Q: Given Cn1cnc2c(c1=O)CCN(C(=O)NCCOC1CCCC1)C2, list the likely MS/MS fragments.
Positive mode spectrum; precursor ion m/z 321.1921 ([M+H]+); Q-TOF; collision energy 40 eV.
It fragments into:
m/z	height	Annotation
92.0499	0.43	C6H6N+
99.0557	0.07	C4H7N2O+
108.0451	0.11	C6H6NO+
121.0761	0.07	C7H9N2+
137.0713	0.07	C7H9N2O+
149.0716	0.99	C8H9N2O+
151.0504	0.06
166.0979	0.12	C8H12N3O+
192.0774	1.00	C9H10N3O2+
210.0875	0.08
235.1197	0.71	C11H15N4O2+
236.1028	0.07	C11H14N3O3+
Collision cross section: 181.9
